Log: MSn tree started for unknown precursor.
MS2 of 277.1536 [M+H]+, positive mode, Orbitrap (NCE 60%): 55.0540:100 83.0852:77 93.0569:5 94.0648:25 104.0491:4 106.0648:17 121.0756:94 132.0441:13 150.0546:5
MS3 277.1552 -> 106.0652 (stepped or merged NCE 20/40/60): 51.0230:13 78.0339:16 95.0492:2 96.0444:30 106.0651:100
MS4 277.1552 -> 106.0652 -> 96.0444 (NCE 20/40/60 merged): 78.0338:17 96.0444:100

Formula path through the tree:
C15H21N2O3+ -(C8H13NO3)-> C7H8N+
Question: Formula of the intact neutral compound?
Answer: C15H20N2O3
Question: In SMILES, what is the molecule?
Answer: O=C(NC(Cc1ccccn1)C(=O)O)C1CCCCC1
Question: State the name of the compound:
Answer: 2-(cyclohexylformamido)-3-(pyridin-2-yl)propanoic acid
